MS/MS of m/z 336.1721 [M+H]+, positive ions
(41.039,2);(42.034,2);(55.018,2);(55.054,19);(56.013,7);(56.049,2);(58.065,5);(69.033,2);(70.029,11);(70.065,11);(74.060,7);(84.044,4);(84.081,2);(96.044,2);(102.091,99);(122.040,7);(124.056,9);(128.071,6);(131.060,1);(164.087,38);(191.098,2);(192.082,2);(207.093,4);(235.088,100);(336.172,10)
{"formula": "C17H22FN3O3", "smiles": "O=C(NC1CCCN(c2ccccc2F)C1=O)N1CCCOCC1", "instrument": "Orbitrap ID-X", "collision_energy": "NCE 20/30/60 merged"}
